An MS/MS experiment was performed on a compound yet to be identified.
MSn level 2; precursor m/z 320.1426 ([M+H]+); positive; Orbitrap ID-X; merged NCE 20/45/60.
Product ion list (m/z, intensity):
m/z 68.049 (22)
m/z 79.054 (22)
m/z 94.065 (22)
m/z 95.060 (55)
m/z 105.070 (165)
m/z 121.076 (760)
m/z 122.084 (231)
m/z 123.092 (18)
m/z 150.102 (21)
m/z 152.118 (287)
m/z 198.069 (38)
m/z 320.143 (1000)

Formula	C16H21N3O2S
Groups	sulfonamide, benzene ring, pyrazole
Smiles	Cc1cnn(CC2CN(S(=O)(=O)CCc3ccccc3)C2)c1
